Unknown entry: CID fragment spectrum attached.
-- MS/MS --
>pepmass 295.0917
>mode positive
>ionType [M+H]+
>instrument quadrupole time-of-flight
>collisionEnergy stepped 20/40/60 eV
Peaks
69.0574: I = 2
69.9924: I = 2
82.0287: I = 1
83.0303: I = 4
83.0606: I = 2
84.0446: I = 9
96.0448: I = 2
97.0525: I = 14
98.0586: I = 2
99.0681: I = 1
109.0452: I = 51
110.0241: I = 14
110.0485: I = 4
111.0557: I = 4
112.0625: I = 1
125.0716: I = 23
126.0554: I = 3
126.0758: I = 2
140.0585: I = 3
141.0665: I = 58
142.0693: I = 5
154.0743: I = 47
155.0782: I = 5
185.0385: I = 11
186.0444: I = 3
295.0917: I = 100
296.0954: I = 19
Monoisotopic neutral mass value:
294.0838
Characteristic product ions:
109.0452 = fluorobenzyl
Deduce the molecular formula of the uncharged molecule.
C14H15FN2O2S
Please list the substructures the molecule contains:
thioether; benzene ring; pyrimidine; aryl fluoride
Structure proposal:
Cn1c(CSCc2cccc(F)c2)cc(=O)n(C)c1=O
